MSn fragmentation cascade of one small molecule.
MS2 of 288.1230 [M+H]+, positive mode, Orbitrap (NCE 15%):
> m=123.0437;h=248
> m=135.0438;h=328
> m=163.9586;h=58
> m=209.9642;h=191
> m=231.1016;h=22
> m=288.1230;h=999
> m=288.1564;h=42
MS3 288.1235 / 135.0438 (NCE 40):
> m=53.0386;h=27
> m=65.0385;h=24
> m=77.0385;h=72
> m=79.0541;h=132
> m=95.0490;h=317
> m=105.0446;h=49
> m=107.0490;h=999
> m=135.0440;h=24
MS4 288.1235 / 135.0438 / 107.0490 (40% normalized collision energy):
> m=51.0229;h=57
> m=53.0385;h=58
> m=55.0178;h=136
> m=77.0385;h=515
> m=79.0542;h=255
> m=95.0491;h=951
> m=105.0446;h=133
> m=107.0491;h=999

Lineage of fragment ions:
C16H18NO4+, minus C8H11NO2 gives C8H7O2+, minus CO gives C7H7O+
{"formula": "C16H17NO4", "smiles": "Cc1cc(C(=O)N(C)Cc2ccc(C(=O)O)cc2)c(C)o1"}
